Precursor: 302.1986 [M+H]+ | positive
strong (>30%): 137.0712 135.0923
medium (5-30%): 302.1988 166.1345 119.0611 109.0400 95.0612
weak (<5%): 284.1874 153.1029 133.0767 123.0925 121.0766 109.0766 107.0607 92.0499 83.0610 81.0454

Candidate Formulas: C15H28ClN3O (-2.5 ppm), C16H23N5O (+3.5 ppm), C11H23F4N5 (+7.9 ppm); 10 CHNOPSFCl formulas within 10 ppm
Formula: C16H23N5O
Fragments: 166.1345 C9H16N3+, 137.0712 C7H9N2O+, 135.0923 C8H11N2+, 121.0766 C7H9N2+, 119.0611 C7H7N2+, 109.0766 C6H9N2+, 109.0400 C5H5N2O+, 95.0612 C5H7N2+
Rdbe: 8
Smiles: CCCc1[nH]ncc1C(=O)N(C)CC1CCc2nccn2C1
Instrument: Bruker timsTOF Pro 2
Collision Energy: 40 eV
Ccs: 174.0
